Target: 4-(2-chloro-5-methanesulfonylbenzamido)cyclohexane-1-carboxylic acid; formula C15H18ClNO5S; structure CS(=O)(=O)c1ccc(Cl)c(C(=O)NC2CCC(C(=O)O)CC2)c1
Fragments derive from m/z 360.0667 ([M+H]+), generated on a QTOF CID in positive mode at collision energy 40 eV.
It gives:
+++ (30-100%): m/z 199.1015; 135.0909
++ (5-30%): m/z 216.9733 [C8H6ClO3S+]
